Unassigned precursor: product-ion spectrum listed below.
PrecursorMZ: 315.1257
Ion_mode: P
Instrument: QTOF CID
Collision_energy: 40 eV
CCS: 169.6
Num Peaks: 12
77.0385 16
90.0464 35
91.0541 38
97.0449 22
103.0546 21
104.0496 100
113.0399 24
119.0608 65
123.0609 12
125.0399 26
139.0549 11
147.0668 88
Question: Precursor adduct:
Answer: [M+H]+
Question: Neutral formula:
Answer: C16H15FN4O2
Question: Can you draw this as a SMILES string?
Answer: OC(COc1ccccc1F)Cn1nnc(-c2ccccc2)n1
Question: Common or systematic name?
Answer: 1-(2-fluorophenoxy)-3-(5-phenyl-2H-1,2,3,4-tetrazol-2-yl)propan-2-ol
